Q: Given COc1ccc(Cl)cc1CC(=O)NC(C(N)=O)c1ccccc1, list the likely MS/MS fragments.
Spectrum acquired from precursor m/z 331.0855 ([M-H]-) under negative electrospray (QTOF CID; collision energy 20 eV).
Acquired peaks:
* 140.0033|16 [C7H5ClO-]
* 155.0265|17 [C8H8ClO-]
* 166.9903|6 [C8H4ClO2-]
* 175.0507|6 [C9H7N2O2-]
* 256.0536|30 [C15H11ClNO-]
* 273.0571|100 [C15H12ClNO2-]
* 288.0811|82 [C16H15ClNO2-]
* 331.0872|7 [C17H16ClN2O3-]
